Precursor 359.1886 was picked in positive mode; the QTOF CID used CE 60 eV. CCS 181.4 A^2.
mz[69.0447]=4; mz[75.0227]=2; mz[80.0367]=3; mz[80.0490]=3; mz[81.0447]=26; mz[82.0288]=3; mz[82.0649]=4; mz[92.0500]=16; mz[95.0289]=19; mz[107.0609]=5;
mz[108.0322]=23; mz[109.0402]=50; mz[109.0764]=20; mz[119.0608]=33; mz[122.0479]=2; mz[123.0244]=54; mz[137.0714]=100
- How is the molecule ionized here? [M+H]+
- Which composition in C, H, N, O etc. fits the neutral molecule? C19H23FN4O2
- For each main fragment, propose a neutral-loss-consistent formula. 137.0714 C7H9N2O+; 123.0244 C7H4FO+; 119.0608 C7H7N2+; 109.0402 C5H5N2O+; 81.0447 C4H5N2+
- List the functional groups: amide, benzene ring, pyrazole, aryl fluoride
- Translate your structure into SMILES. CCCc1[nH]ncc1C(=O)N1CCCN(C(=O)c2ccc(F)cc2)CC1
